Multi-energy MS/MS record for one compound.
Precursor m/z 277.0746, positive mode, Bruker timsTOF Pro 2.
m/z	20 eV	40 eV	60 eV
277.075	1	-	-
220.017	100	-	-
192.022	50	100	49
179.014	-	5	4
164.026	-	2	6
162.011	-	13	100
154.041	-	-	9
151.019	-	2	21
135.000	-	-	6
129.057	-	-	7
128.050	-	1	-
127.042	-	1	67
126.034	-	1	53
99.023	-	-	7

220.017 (C11H7ClNO2+) is most intense at low collision energy but is overtaken by 162.011 (C9H5ClN+) at high collision energy.
Adduct:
[M+H]+
Q: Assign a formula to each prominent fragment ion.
220.017 C11H7ClNO2+, 192.022 C10H7ClNO+, 162.011 C9H5ClN+, 127.042 C9H5N+, 126.034 C9H4N+
What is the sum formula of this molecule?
C14H13ClN2O2
Proposed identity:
2-[(5-chloroquinolin-8-yl)oxy]-N-cyclopropylacetamide
Canonical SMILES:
O=C(COc1ccc(Cl)c2cccnc12)NC1CC1
